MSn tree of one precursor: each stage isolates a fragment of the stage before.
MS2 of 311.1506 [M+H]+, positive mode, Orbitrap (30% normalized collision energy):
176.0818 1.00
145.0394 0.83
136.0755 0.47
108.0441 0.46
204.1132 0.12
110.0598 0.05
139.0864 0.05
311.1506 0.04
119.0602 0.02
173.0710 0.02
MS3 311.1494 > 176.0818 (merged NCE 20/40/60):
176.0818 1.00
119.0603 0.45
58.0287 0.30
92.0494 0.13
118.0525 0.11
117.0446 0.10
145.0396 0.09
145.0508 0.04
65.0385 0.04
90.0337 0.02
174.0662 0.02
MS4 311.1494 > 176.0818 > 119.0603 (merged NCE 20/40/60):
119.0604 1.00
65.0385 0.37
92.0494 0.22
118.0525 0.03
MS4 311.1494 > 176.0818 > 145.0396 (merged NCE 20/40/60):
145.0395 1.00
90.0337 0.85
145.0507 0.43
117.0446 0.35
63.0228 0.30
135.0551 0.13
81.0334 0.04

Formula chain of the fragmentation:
C17H19N4O2+ -(C8H9NO)-> C9H10N3O+ -(C2H3NO)-> C7H7N2+
C17H19N4O2+ -(C8H9NO)-> C9H10N3O+ -(CH5N)-> C8H5N2O+
{"formula": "C17H18N4O2", "smiles": "CCOc1ncccc1CN(C)C(=O)c1ccc2nc[nH]c2c1", "name": "N-[(2-ETHOXYPYRIDIN-3-YL)METHYL]-N-METHYL-1H-1,3-BENZODIAZOLE-5-CARBOXAMIDE"}
